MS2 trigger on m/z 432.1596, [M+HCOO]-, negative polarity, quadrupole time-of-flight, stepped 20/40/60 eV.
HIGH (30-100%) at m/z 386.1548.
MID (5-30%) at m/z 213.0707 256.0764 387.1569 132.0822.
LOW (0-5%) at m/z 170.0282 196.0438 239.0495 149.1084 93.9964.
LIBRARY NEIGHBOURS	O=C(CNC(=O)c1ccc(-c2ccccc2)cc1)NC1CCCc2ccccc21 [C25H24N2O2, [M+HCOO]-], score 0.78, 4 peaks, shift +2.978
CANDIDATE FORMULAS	C20H25N3O3S (-0.7 ppm), C15H26ClN7OS (+1.5 ppm), C10H23F6N7S (-6.7 ppm), C15H31ClFN3OS2 (+8.5 ppm), C21H23F2N3S (+8.6 ppm); 93 CHNOPSFCl formulas within 10 ppm
FORMULA	C20H25N3O3S
FRAGMENTS	386.1548 C20H24N3O3S-; 256.0764 C10H14N3O3S-; 196.0438 C9H10NO2S-; 170.0282 C7H8NO2S-; 132.0822 C9H10N-
SMILES	CNS(=O)(=O)c1ccc(C(C)NC(=O)NC2(C)Cc3ccccc3C2)cc1
